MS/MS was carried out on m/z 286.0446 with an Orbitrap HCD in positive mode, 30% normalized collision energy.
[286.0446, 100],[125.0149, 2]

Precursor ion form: [M+H-H2O]+
Molecular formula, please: C14H10FN3O2S
Elucidated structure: Cc1cnc(NC(=O)c2c[nH]c3c(F)cccc3c2=O)s1
